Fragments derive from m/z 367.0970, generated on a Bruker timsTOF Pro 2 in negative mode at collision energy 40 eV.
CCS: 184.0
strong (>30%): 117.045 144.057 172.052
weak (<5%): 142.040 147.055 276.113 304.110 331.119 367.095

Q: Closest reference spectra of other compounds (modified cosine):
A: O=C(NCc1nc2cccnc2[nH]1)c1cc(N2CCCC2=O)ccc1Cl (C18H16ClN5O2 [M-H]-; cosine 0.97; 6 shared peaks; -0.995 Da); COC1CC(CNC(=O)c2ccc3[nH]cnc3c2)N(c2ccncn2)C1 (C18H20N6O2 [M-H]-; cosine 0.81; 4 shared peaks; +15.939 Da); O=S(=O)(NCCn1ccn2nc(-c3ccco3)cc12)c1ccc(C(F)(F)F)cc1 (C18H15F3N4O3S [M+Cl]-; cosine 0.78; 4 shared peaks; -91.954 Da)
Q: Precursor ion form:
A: [M-H]-
Q: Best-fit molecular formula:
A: C19H17ClN4O2
Q: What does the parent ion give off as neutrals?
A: ClH (hydrogen chloride) to 331.119
Q: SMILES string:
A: O=C(NCc1nc2ccccc2[nH]1)c1cc(N2CCCC2=O)ccc1Cl
